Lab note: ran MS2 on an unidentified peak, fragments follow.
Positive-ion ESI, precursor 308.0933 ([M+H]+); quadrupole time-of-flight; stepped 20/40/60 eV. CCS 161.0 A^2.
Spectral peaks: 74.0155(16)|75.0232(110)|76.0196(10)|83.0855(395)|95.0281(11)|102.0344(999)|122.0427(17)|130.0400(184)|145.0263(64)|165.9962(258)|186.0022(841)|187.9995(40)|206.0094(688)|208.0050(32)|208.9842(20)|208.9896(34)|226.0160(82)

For [M+H]+ the neutral molecule weighs 308.0933 - 1.0073 = 307.0860.
Accurate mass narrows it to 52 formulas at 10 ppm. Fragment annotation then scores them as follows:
C13H16F3NO2S +2.1 ppm, 99%
C12H15F2NO6 -2.3 ppm, 93%
C14H15FN3O2P -8.4 ppm, 95%
Top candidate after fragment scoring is C13H16F3NO2S at +2.1 ppm with RDBE 5.
Observed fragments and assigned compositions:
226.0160 C7H7F3NO2S+, loss of C6H10
206.0094 C7H6F2NO2S+, loss of C6H11F
186.0022 C7H5FNO2S+, loss of C6H12F2
165.9962 C7H4NO2S+, loss of C6H13F3
145.0263 C7H4F3+, loss of C6H13NO2S
83.0855 C6H11+, loss of C7H6F3NO2S
75.0232 C6H3+, loss of C7H14F3NO2S
Product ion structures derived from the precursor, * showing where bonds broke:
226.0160 *NS(=O)(=O)c1ccccc1C(F)(F)F
165.9962 *CNS(=O)(=O)c1ccccc1*
145.0263 *c1ccccc1C(F)(F)F
83.0855 *CC1CCCC1
The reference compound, O=S(=O)(NCC1CCCC1)c1ccccc1C(F)(F)F, has the formula C13H16F3NO2S.
